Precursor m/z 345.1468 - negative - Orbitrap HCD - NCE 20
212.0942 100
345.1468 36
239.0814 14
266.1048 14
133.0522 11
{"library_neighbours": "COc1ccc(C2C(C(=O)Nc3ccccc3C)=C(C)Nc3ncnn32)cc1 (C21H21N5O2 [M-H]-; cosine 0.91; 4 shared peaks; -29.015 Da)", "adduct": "[M-H]-", "formula": "C19H18N6O", "smiles": "CC1=C(C(=O)Nc2ccccc2C)C(c2cccnc2)n2ncnc2N1"}
